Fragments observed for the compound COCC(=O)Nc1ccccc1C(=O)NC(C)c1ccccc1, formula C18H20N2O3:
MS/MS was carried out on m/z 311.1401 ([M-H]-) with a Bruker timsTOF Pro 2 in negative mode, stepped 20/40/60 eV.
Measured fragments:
> 30 %: 92.0512 [C6H6N-]; 239.1190 [C15H15N2O-]; 311.1405 [C18H19N2O3-]
5–30 %: 173.0362 [C9H5N2O2-]
≤ 5 %: 164.0716 [C9H10NO2-]
